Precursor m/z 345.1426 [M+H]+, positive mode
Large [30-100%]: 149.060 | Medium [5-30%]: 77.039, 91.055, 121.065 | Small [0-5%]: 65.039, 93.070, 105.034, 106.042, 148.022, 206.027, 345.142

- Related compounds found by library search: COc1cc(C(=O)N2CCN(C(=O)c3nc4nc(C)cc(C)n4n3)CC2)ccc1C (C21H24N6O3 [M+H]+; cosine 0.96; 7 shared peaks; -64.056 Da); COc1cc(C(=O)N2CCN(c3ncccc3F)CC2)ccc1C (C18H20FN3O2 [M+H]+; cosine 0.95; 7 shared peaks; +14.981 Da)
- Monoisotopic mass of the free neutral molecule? 344.1348
- What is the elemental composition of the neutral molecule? C16H19F3N2O3
- Major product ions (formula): 121.065 C8H9O+; 91.055 C7H7+; 77.039 C6H5+
- Assigned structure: COc1cc(C(=O)N(C)C2CCN(CC(F)(F)F)C2=O)ccc1C
- Instrument: Bruker timsTOF Pro 2
- Which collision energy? stepped 20/40/60 eV
- CCS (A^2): 177.2
